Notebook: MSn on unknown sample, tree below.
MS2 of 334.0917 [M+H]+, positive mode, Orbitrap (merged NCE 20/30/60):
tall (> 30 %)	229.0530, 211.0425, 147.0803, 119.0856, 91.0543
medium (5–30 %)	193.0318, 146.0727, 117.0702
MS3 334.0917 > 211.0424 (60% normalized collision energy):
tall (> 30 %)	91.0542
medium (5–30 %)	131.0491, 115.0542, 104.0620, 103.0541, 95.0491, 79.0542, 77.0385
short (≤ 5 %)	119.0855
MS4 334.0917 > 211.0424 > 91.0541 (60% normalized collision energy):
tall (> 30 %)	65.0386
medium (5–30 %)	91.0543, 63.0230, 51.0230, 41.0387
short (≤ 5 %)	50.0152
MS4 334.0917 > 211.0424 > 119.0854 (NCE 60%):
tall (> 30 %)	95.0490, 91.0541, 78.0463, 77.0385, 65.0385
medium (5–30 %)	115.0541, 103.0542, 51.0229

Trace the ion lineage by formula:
C14H18F2NO4S+ -(C4H7F2NO)-> C10H11O3S+ -(C3H4O3S)-> C7H7+
C14H18F2NO4S+ -(C4H7F2NO)-> C10H11O3S+ -(CO3S)-> C9H11+
Formula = C14H17F2NO4S
Smiles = CC1(C)Cc2cccc(S(=O)(=O)N3CC(OC(F)F)C3)c2O1
Name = 3-(difluoromethoxy)-1-[(2,2-dimethyl-2,3-dihydro-1-benzofuran-7-yl)sulfonyl]azetidine
